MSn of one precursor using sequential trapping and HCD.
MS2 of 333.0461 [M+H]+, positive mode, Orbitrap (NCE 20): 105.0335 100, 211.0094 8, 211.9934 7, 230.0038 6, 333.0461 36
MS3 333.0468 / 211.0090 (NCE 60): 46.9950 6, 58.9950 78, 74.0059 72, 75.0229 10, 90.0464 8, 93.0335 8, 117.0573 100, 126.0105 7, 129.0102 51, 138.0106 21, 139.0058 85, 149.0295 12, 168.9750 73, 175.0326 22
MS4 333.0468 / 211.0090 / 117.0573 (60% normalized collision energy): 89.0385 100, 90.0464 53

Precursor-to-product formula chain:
C16H14ClN2O2S+, minus C7H6O2 gives C9H8ClN2S+, minus CHClNS gives C8H7N+
1. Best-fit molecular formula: C16H13ClN2O2S
2. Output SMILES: c1ccc(C(=O)N2CC(O)N(c3ccc(Cl)cc3)C2=S)cc1
